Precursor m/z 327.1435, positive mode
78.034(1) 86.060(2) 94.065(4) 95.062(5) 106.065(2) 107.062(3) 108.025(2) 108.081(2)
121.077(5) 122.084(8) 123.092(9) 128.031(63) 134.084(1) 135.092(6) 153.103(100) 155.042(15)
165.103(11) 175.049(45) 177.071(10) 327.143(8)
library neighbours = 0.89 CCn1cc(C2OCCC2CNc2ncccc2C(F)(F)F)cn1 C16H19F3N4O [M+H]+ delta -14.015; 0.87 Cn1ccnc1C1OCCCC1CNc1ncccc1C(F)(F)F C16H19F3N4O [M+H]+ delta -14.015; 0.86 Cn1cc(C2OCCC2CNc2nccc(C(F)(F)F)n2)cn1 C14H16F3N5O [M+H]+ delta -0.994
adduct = [M+H]+
candidate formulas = C15H17F3N4O (+2.4 ppm), C13H22F3N2O2P (-2.7 ppm), C15H25F3S2 (+3.8 ppm); 46 CHNOPSFCl formulas within 10 ppm
formula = C15H17F3N4O
fragments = 175.049 C7H6F3N2+, 165.103 C9H13N2O+, 153.103 C8H13N2O+, 123.092 C7H11N2+, 122.084 C7H10N2+, 121.077 C7H9N2+
smiles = Cn1nccc1C1OCCC1CNc1ncccc1C(F)(F)F
instrument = Bruker timsTOF Pro 2
collision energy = stepped 20/40/60 eV
ccs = 167.1
